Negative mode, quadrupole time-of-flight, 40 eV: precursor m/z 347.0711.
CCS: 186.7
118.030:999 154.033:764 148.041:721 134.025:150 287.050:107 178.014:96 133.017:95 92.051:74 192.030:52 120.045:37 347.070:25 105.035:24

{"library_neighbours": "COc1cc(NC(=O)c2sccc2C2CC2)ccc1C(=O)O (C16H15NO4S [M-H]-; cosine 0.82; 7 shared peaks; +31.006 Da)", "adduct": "[M-H]-", "formula": "C16H16N2O5S", "smiles": "COc1cc(NC(=O)c2cnc(C3CCCO3)s2)ccc1C(=O)O"}
